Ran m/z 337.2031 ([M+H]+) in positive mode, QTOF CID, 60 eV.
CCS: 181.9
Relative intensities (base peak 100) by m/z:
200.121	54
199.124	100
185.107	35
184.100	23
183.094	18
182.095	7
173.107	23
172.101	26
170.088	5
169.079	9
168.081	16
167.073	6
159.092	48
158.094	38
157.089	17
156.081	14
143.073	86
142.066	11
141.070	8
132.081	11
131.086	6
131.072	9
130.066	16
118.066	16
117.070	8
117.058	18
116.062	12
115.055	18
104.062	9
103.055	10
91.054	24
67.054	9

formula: C20H24N4O
groups: amide; nitrile; benzene ring; pyrazole
smiles: Cc1cc(C)n(-c2ccc(C(C)NC(=O)C3(C#N)CCCC3)cc2)n1
